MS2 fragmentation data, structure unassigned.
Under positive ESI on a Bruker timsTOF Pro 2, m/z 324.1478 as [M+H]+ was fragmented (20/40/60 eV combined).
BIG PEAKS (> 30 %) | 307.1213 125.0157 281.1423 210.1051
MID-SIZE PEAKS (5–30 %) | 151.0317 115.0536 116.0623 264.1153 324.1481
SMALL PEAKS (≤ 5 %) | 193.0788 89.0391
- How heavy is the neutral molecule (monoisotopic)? 323.1401
- Composition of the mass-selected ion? C16H23ClN3O2+
- Assign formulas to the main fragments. 307.1213 C16H20ClN2O2+, 281.1423 C15H22ClN2O+, 264.1153 C15H19ClNO+, 210.1051 C12H17ClN+, 151.0317 C9H8Cl+, 125.0157 C7H6Cl+, 116.0623 C9H8+, 115.0536 C9H7+
- Fragment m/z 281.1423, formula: C15H22ClN2O+
- Can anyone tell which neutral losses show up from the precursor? H3N (ammonia) to 307.1213; CHNO (isocyanic acid) to 281.1423
- Substructure-indicative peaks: 125.0157 = chlorobenzyl
- Anyone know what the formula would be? C16H22ClN3O2
- Index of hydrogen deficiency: 7
- Structural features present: amide, urea, benzene ring, aryl chloride
- SMILES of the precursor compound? c1cc(C2CCCCCN2C(=O)CCNC(N)=O)ccc1Cl
